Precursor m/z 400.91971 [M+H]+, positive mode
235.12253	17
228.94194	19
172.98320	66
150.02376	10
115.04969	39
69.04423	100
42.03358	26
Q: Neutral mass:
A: 399.9122
Q: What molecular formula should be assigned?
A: C12H9BrN4OS3
Q: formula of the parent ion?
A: C12H10BrN4OS3+
Q: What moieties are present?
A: amide; thioether; benzene ring; thiazole; aryl bromide
Q: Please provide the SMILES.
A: c12cc(Br)ccc1nc(NC(=O)CSc1nnc(C)s1)s2
Q: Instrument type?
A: Orbitrap ID-X
Q: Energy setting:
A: 60% (normalized)
